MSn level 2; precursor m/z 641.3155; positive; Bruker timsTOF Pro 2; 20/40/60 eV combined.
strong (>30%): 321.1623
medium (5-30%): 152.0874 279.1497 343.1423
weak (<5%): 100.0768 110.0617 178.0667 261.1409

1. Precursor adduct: [2M+H]+
2. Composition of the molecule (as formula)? C17H21FN2O3
3. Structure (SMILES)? CC(=O)N1CCCC(O)(C(=O)N2CCc3cc(F)ccc3C2)C1
